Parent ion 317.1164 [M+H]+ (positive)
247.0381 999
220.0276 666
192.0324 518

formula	C16H17ClN4O
fragments	247.0381 C11H8ClN4O+
groups	benzene ring; pyrazole; pyrimidine; aryl chloride
smiles	CC(C)CCn1cnc2c(cnn2-c2cccc(Cl)c2)c1=O
instrument	Orbitrap ID-X
collision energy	60% (normalized)
